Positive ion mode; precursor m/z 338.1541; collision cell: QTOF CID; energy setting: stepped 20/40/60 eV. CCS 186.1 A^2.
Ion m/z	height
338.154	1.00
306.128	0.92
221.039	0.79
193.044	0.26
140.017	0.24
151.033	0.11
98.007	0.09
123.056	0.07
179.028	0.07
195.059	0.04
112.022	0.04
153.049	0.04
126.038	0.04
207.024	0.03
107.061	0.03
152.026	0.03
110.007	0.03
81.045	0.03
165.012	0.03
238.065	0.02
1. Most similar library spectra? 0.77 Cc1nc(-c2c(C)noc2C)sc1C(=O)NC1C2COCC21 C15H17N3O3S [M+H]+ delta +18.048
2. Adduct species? [M+H]+
3. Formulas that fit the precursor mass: C16H23N3O3S (+2.4 ppm), C12H23N3O8 (-5.0 ppm), C10H24N7O2PS (+5.5 ppm), C21H23NOS (-9.5 ppm); 47 CHNOPSFCl formulas within 10 ppm
4. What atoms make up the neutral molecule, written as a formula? C16H23N3O3S
5. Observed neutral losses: CH4O (methanol) to 306.128
6. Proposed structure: CC(CC)(CNC(=O)c1sc(-c2c(C)noc2C)nc1C)OC
